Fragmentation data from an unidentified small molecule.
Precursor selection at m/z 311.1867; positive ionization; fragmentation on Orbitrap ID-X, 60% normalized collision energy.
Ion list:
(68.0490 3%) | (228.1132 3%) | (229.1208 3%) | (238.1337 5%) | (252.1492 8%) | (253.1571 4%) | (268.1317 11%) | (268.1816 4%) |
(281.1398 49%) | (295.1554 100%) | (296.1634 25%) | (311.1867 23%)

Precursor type [M+H]+; M(neutral) = 311.1867 - 1.0073 = 310.1794 Da.
Entry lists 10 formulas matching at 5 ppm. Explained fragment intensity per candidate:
C18H22N4O +0.2 ppm, 99%
C10H24ClFN8 -0.7 ppm, 88%
C8H20F2N10O +1.5 ppm, 96%
C10H26N6O3S +2.3 ppm, 97%
Going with C18H22N4O here - most fragments fit it, +0.2 ppm off, RDBE 10.
Key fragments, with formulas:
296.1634 C17H20N4O+, loss of a methyl radical (CH3)
295.1554 C17H19N4O+, loss of CH4
281.1398 C16H17N4O+, loss of C2H6
268.1816 C17H22N3+, loss of isocyanic acid (CHNO)
268.1317 C15H16N4O+, loss of C3H7
252.1492 C16H18N3+, loss of C2H5NO
238.1337 C15H16N3+, loss of C3H7NO
Record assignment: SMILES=CC(C)(C)c1cc(Nc2ccc(C(N)=O)cc2)nc(C2CC2)n1; formula=C18H22N4O
